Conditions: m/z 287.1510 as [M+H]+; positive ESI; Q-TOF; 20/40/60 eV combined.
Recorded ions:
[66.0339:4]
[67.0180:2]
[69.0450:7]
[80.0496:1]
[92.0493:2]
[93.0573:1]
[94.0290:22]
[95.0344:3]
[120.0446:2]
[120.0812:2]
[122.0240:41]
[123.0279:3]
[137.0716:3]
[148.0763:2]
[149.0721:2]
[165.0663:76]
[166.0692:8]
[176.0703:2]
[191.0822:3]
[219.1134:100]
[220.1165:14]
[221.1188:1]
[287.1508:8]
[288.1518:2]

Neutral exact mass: 286.1430
Determine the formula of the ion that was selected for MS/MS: C15H19N4O2+
Fragment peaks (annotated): 219.1134 C12H15N2O2+; 165.0663 C8H9N2O2+; 122.0240 C6H4NO2+
What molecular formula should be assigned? C15H18N4O2
Molecular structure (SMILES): O=C(NCCn1ccnc1)c1ccnc(OC2CCC2)c1
Common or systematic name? 2-cyclobutoxy-N-[2-(1H-imidazol-1-yl)ethyl]pyridine-4-carboxamide
